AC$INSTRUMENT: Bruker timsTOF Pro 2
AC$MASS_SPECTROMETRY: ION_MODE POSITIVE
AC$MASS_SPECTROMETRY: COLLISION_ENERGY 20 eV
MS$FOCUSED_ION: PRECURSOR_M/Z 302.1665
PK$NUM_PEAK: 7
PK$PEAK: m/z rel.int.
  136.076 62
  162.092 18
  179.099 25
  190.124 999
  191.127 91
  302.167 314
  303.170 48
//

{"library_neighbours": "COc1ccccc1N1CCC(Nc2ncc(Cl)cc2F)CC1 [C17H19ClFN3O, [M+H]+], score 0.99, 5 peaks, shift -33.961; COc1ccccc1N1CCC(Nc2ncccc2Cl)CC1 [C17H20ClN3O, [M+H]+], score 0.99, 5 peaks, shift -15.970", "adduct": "[M+H]+", "candidate_formulas": "C9H22ClF2N7 (-0.3 ppm), C17H20FN3O (+0.6 ppm), C16H25ClFNO (-5.5 ppm), C9H19N9O3 (-6.2 ppm); 21 CHNOPSFCl formulas within 10 ppm", "formula": "C17H20FN3O", "fragments": "190.124 C12H16NO+; 136.076 C8H10NO+", "smiles": "C1CN(c2ccccc2OC)CCC1Nc1ncccc1F"}
